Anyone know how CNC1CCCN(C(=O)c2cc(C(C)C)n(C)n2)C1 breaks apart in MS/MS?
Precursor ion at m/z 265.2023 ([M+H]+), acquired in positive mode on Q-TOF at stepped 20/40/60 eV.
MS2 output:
strong (>30%): 84.0808 [C5H10N+] 151.0873 [C8H11N2O+]
medium (5-30%): 108.0686 [C6H8N2+] 136.0636 [C7H8N2O+] 182.1294 [C9H16N3O+] 234.1606 [C13H20N3O+] 265.2029 [C14H25N4O+]
weak (<5%): 81.0446 [C4H5N2+]
Collision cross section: 168.4
